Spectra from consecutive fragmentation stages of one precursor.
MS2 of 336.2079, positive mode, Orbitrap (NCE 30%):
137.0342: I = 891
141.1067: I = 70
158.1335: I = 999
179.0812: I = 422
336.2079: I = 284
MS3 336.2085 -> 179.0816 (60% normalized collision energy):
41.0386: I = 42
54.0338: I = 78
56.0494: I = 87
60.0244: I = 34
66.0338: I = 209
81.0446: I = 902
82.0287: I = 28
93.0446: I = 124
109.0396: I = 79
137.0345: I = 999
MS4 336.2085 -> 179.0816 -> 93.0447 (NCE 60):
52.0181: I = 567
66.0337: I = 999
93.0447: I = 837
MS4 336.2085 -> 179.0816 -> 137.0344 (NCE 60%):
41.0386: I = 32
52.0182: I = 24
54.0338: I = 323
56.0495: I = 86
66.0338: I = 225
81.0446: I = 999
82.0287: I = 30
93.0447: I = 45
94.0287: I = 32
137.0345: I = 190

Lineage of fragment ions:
C18H27FN3O2+ -(C9H16FN)-> C9H11N2O2+ -(C4H6O2)-> C5H5N2+
C18H27FN3O2+ -(C9H16FN)-> C9H11N2O2+ -(C3H6)-> C6H5N2O2+
adduct	[M+H]+
formula	C18H26FN3O2
smiles	CC(C)Oc1cnccc1NC(=O)N1C2CCC1CC(CCF)C2
